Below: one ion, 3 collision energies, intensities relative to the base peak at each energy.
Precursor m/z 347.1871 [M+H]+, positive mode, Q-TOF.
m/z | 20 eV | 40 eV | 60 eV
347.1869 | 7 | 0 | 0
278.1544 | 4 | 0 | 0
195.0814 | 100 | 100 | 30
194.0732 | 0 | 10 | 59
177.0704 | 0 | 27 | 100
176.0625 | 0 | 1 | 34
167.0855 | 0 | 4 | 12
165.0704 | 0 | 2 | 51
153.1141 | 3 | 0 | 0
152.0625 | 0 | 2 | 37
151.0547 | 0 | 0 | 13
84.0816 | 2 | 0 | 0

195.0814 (C14H11O+) dominates at low energy and 177.0704 (C14H9+) at high energy.
Fragments	195.0814 C14H11O+; 177.0704 C14H9+; 176.0625 C14H8+; 167.0855 C13H11+; 165.0704 C13H9+
Formula	C21H22N4O
Smiles	O=C(c1ccccc1Cc1ccccc1)N1CCC(n2ccnn2)CC1
